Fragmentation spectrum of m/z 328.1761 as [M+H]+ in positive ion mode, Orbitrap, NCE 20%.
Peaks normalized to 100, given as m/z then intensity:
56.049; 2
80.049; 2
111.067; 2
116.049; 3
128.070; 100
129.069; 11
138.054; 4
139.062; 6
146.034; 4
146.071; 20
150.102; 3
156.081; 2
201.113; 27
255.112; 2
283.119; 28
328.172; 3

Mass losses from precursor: C2H7N (dimethylamine or ethylamine) to 283.119. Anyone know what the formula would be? C17H21N5O2. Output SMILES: CCNC(=O)CCC(=O)N1CC(n2cc(-c3ccccc3)nn2)C1.
